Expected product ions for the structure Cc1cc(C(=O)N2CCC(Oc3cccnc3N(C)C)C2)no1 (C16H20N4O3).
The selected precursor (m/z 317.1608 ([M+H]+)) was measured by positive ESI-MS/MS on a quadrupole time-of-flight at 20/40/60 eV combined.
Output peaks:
95.037 Th / 3.8
96.045 Th / 11.6 [C5H6NO+]
109.053 Th / 2.1
110.024 Th / 15.5 [C5H4NO2+]
123.056 Th / 4.0 [C6H7N2O+]
124.064 Th / 29.6 [C6H8N2O+]
137.071 Th / 3.9 [C7H9N2O+]
139.087 Th / 61.1 [C7H11N2O+]
179.082 Th / 6.2 [C9H11N2O2+]
219.101 Th / 2.1
234.124 Th / 2.5 [C12H16N3O2+]
317.162 Th / 100.0 [C16H21N4O3+]
Ion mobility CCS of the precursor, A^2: 166.2
